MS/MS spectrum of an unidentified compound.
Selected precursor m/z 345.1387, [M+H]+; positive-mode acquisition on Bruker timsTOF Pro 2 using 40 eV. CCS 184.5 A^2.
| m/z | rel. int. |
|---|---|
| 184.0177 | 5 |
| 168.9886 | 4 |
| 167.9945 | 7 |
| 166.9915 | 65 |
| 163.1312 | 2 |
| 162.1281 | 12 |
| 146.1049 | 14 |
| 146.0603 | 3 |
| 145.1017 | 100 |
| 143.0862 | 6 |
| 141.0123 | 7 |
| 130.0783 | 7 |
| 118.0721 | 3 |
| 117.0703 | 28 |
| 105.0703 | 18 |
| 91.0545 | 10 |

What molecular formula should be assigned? C17H20N4O2S. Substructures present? amide, urea, benzene ring, thiazole. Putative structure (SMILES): CCC1Cc2ccccc2CN1C(=O)NCc1nc(C(N)=O)cs1.
